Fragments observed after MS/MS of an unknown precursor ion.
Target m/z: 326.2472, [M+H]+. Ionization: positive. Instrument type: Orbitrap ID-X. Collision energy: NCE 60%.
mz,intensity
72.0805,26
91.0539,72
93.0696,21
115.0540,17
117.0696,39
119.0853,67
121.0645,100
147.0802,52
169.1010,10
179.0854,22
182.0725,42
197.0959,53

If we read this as [M+H]+, the neutral should be 326.2472 - 1.0073 = 325.2399 Da.
Candidates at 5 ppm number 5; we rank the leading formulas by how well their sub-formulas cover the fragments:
C22H31NO -2.0 ppm, 96%
C15H28FN7 +2.8 ppm, 43%
C12H29F2N7O -0.7 ppm, 17%
C14H33ClFN5 -2.9 ppm, 15%
Annotation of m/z 121.0645 as C8H9O+ requires C22H31NO; C15H28FN7 cannot supply it.
C22H31NO accounts for the largest share of fragment intensity and is selected (-2.0 ppm, RDBE 8).
Fragment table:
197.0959 C14H13O+, loss of C8H19N
182.0725 C13H10O+, loss of C9H22N
147.0802 C10H11O+, loss of C12H21N
121.0645 C8H9O+, loss of C14H23N
119.0853 C9H11+, loss of C13H21NO
117.0696 C9H9+, loss of C13H23NO
91.0539 C7H7+, loss of C15H25NO; benzyl/tropylium
Cleaved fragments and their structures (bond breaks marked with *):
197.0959 *C(c1ccccc1)c1cc(C)ccc1O
182.0725 *c1ccc(O)c(C(*)c2ccccc2)c1
147.0802 *CCC(*)c1cc(C)ccc1O
121.0645 *C(*)c1cc(C)ccc1O
Conclusion: tolterodine, C22H31NO, Cc1ccc(O)c(C(CCN(C(C)C)C(C)C)c2ccccc2)c1.
